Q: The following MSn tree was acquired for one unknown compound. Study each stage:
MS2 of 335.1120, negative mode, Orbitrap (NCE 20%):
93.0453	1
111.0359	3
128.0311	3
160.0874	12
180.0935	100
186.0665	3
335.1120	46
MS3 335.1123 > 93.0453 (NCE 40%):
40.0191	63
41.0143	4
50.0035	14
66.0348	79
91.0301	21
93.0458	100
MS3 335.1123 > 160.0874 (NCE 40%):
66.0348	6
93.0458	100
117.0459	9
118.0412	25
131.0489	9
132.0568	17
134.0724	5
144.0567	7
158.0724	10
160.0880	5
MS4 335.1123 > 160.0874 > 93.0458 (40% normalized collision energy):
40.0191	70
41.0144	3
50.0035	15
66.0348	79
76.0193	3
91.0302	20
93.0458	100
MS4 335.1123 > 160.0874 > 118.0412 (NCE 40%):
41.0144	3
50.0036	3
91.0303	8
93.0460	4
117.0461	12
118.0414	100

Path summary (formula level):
C16H14F3N4O- -(C11H9F3N2O)-> C5H5N2-
C16H14F3N4O- -(C7H4F3NO)-> C9H10N3- -(C4H5N)-> C5H5N2-
C16H14F3N4O- -(C7H4F3NO)-> C9H10N3- -(C3H6)-> C6H4N3-
1. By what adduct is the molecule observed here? [M-H]-
2. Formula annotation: C16H15F3N4O
3. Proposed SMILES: O=C(Nc1cc(F)cc(F)c1)N1CCN(c2ncccc2F)CC1
